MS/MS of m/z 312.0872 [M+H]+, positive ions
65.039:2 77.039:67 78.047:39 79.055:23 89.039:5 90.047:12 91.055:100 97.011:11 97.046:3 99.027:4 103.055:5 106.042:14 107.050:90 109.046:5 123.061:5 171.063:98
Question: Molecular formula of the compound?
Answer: C15H15F2NO2S
Question: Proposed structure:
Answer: c1(CC(=O)NCc2cccc(OCC(F)F)c2)cccs1
Question: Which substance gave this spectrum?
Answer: N-{[3-(2,2-difluoroethoxy)phenyl]methyl}-2-(thiophen-2-yl)acetamide
Question: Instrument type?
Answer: Bruker timsTOF Pro 2
Question: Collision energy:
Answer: 60 eV
Question: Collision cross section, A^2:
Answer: 171.9
